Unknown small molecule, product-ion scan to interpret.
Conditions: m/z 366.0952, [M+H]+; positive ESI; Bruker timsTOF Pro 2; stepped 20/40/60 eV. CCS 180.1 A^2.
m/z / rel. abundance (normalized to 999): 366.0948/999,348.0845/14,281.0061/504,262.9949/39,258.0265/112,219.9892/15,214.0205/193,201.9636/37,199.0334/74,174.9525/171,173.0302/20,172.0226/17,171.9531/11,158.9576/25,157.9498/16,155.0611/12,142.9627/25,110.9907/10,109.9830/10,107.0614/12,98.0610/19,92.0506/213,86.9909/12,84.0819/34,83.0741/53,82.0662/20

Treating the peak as [M+H]+ leaves a neutral of 366.0952 - 1.0073 = 365.0879 Da.
Candidate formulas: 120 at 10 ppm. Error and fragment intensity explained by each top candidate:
C13H20FN3O4S2 0.0 ppm, 100%
C13H20NO9P +1.0 ppm, 98%
C14H24NO4PS2 -1.4 ppm, 98%
C12H16FN3O9 +2.4 ppm, 98%
C16H19N3O3S2 +3.1 ppm, 100%
Rather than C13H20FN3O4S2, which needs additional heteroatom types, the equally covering C16H19N3O3S2 is selected (+3.1 ppm, RDBE 9).
Given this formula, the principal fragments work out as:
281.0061 C11H9N2O3S2+, loss of piperidine (C5H11N)
262.9949 C11H7N2O2S2+, loss of C5H13NO
258.0265 C10H12NO3S2+, loss of C6H8N2
199.0334 C11H7N2S+, loss of C5H13NO3S
174.9525 C5H3O3S2+, loss of C11H17N3
92.0506 C6H6N+, loss of C10H14N2O3S2
83.0741 C5H9N+, loss of C11H11N2O3S2
These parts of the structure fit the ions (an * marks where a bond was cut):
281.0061 *S(=O)(=O)c1ccsc1C(=O)NCc1ccccn1
258.0265 *C(=O)c1sccc1S(=O)(=O)N1CCCCC1
174.9525 *C(=O)c1sccc1S(*)(=O)=O
92.0506 *Cc1ccccn1
Result: 3-(piperidine-1-sulfonyl)-N-[(pyridin-2-yl)methyl]thiophene-2-carboxamide | C16H19N3O3S2 | O=C(NCc1ccccn1)c1sccc1S(=O)(=O)N1CCCCC1
